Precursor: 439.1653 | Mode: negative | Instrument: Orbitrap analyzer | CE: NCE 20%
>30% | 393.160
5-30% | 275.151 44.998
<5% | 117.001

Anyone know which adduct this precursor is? [M+HCOO]-
Q: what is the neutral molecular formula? C18H26N4O4S
What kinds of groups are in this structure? amide; sulfone; tertiary amine; pyridine; piperazine
2D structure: CC(C)C(=O)Nc1cc(C(=O)N2CCN(C3CCS(=O)(=O)C3)CC2)ccn1
